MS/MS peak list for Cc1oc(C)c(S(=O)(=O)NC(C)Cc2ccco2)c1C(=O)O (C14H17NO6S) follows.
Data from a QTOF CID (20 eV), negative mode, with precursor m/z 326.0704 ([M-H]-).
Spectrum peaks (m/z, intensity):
{[174.023,4],[188.039,19],[200.039,32],[282.081,100],[326.070,10]}
